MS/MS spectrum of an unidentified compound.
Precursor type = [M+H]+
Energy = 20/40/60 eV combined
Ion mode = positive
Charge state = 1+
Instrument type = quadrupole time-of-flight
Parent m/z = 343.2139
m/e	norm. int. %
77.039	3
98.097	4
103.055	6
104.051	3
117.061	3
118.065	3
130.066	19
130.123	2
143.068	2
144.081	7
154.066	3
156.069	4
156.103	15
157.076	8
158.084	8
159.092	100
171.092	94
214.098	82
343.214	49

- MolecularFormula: C19H26N4O2
- Identify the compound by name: 3-methoxy-4-methyl-N-[(3-methyl-1-phenyl-1H-pyrazol-4-yl)methyl]piperidine-1-carboxamide
- Tentative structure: COC1CN(C(=O)NCc2cn(-c3ccccc3)nc2C)CCC1C
